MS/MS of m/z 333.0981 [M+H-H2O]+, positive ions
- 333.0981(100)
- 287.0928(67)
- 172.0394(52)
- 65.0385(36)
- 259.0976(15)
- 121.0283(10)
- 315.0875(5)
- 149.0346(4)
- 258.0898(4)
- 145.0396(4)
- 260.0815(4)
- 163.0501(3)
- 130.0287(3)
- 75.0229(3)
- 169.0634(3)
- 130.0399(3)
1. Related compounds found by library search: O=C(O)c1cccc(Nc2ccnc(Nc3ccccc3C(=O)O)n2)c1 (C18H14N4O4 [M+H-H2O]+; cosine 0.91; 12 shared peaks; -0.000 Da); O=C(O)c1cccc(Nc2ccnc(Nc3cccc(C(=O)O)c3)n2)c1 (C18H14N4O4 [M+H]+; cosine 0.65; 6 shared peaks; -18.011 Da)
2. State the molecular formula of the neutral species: C18H14N4O4
3. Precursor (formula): C18H13N4O3+
4. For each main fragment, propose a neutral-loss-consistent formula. 287.0928 C17H11N4O+, 259.0976 C16H11N4+, 121.0283 C7H5O2+
5. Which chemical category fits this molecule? Benzenoids > Benzene and substituted derivatives > Benzoic acids and derivatives
6. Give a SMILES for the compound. O=C(O)c1cccc(Nc2nccc(Nc3ccccc3C(=O)O)n2)c1
7. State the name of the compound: Bisanilinopyrimidine, 3q
8. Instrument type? Orbitrap ID-X, MSn scans merged into one pseudo-MS2
9. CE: NCE 20/40/60 merged
